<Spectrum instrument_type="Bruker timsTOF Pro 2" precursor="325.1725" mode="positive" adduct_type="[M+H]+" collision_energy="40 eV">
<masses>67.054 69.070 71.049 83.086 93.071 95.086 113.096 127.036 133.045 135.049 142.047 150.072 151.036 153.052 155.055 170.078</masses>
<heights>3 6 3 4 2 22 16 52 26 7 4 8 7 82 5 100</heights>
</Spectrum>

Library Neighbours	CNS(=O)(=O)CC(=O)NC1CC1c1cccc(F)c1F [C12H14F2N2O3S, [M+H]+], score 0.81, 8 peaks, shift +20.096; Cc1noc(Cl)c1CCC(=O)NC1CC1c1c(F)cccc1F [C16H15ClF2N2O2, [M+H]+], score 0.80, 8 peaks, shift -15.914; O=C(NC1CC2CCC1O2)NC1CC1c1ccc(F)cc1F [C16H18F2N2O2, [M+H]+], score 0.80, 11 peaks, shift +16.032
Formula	C17H22F2N2O2
Fragments	170.078 C9H10F2N+, 153.052 C9H7F2+, 127.036 C7H5F2+
Smiles	CC(NC(=O)NC1CC1c1cccc(F)c1F)C1CCOCC1
Name	3-[2-(2,3-difluorophenyl)cyclopropyl]-1-[1-(oxan-4-yl)ethyl]urea
